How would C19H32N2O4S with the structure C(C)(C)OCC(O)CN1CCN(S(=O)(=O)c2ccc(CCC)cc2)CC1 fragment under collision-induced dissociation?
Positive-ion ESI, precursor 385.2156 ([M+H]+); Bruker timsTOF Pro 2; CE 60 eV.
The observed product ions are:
# Big peaks
99.092
# Mid-size peaks
70.066,83.061,84.069,91.055,97.077,119.086
# Small peaks
98.084,100.076,281.132
